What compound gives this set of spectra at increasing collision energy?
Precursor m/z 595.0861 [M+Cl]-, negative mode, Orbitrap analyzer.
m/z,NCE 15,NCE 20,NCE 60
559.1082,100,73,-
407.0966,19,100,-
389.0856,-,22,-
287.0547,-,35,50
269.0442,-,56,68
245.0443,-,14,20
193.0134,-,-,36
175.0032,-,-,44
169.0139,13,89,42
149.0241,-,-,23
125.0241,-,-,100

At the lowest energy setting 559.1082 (C26H23O14-) is the base peak; at the highest, 125.0241 (C6H5O3-) is.
Question: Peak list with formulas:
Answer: 559.1082 C26H23O14-; 193.0134 C9H5O5-; 175.0032 C9H3O4-; 169.0139 C7H5O5-; 149.0241 C8H5O3-; 125.0241 C6H5O3-
Question: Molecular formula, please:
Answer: C26H24O14
Question: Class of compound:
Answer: Organic oxygen compounds > Organooxygen compounds > Carbohydrates and carbohydrate conjugates
Question: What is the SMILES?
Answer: O=C(OC1C(c2c(O)cc(O)c(C(=O)c3ccc(O)cc3)c2O)OC(CO)C(O)C1O)c1cc(O)c(O)c(O)c1
